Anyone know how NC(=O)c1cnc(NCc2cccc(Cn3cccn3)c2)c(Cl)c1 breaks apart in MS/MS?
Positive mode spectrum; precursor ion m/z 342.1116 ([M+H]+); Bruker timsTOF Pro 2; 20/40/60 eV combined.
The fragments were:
strong (>30%): 325.0859 [C17H14ClN4O+] 274.0750 [C14H13ClN3O+] 171.0925 [C11H11N2+]
medium (5-30%): 342.1124 [C17H17ClN5O+] 258.0451 [C13H9ClN3O+] 257.0480 [C14H10ClN2O+] 238.0983 [C14H12N3O+] 156.0691 155.0013 [C6H4ClN2O+] 144.0816 120.0816 [C8H10N+] 103.0548 [C8H7+]
Ion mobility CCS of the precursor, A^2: 173.3
